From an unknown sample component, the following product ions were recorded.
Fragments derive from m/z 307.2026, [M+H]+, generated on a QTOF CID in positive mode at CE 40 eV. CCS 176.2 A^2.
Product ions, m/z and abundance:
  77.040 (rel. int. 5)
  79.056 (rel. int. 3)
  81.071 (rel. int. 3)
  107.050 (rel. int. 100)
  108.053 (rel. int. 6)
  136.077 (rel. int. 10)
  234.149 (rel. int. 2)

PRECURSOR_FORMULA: C17H27N2O3+
Class-specific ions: 77.040 = phenyl
What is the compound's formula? C17H26N2O3
Translate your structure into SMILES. OC1CCC(N(CC(=O)N(C)C)Cc2cccc(O)c2)CC1
